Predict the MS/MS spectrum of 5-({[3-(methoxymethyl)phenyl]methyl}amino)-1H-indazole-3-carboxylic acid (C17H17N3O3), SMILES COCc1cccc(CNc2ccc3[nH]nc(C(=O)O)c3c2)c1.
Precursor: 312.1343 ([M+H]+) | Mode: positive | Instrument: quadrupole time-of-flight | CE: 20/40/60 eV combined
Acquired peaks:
77.038 (189) [C6H5+]
79.054 (190) [C6H7+]
103.054 (166) [C8H7+]
105.070 (999) [C8H9+]
135.081 (418) [C9H11O+]
160.051 (25) [C8H6N3O+]
262.098 (25) [C16H12N3O+]
280.109 (114) [C16H14N3O2+]
Ion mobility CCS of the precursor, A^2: 173.8
